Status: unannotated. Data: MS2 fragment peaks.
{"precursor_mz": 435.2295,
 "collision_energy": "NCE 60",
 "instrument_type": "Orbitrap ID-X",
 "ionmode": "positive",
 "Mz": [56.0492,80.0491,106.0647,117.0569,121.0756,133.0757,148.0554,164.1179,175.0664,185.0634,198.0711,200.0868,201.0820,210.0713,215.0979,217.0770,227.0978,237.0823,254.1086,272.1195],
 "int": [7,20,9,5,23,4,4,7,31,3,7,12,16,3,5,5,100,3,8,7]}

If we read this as [M+H]+, the neutral should be 435.2295 - 1.0073 = 434.2222 Da.
A 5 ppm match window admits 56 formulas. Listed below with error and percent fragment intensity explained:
C17H35N6O3PS -1.6 ppm, 95%
C24H27FN6O -1.9 ppm, 100%
C18H35ClN6O2S -2.0 ppm, 98%
Tied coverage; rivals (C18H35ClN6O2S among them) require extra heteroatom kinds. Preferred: C24H27FN6O, -1.9 ppm, RDBE 14.
Top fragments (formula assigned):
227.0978 C14H12FN2+, loss of C10H16N4O
201.0820 C12H10FN2+, loss of C12H18N4O
175.0664 C10H8FN2+, loss of C14H20N4O
121.0756 C7H9N2+, loss of C17H19FN4O
80.0491 C5H6N+, loss of C19H22FN5O
What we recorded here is 1-[1-(3-FLUOROPHENYL)-5-(PIPERIDIN-4-YL)-1H-PYRAZOLE-4-CARBONYL]-4-(PYRIDIN-2-YL)PIPERAZINE, with formula C24H27FN6O and SMILES O=C(c1cnn(-c2cccc(F)c2)c1C1CCNCC1)N1CCN(c2ccccn2)CC1.
